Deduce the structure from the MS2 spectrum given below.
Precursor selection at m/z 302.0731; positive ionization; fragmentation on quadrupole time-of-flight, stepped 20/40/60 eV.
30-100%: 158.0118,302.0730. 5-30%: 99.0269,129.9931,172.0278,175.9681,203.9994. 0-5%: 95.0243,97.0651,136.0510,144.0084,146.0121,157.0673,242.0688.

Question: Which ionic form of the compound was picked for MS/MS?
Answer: [M+H]+
Question: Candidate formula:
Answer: C12H16ClN3O2S
Question: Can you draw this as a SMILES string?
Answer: O=c1[nH]ncc(N2CCSC3(CCOCC3)C2)c1Cl
Question: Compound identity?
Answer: 4-chloro-5-{9-oxa-1-thia-4-azaspiro[5.5]undecan-4-yl}-2,3-dihydropyridazin-3-one
